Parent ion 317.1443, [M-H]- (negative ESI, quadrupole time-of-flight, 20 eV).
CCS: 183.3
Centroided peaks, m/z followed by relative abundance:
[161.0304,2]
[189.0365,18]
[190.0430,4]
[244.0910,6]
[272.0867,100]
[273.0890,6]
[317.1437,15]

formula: C16H22N4OS
smiles: C(Sc1nnc(-c2ccc(C)cc2)[nH]1)(C(=O)N(C)C)C(C)C
